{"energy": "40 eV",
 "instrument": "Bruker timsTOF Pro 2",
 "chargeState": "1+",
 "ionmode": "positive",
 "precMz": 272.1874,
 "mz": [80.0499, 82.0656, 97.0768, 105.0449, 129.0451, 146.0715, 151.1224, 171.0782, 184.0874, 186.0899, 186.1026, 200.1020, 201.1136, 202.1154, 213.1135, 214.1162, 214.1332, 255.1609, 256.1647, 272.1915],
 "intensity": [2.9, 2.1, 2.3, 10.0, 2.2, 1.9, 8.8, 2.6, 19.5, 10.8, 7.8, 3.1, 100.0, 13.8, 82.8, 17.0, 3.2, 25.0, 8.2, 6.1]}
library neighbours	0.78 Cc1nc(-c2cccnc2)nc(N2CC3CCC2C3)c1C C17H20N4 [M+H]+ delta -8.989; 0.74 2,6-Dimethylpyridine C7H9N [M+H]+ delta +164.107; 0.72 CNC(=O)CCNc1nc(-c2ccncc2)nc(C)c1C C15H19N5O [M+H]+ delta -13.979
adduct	[M+H]+
candidate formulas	C15H21N5 (+1.6 ppm), C12H22FN5O (-2.6 ppm), C14H26ClN3 (-5.2 ppm), C14H25NO4 (+6.5 ppm), C9H23F2N5O2 (-6.9 ppm)
formula	C15H21N5
fragments	255.1609 C15H19N4+, 213.1135 C12H13N4+, 201.1136 C11H13N4+
smiles	CCc1cc(NCC(C)CN)nc(-c2ccncc2)n1
name	N1-[6-ethyl-2-(pyridin-4-yl)pyrimidin-4-yl]-2-methylpropane-1,3-diamine
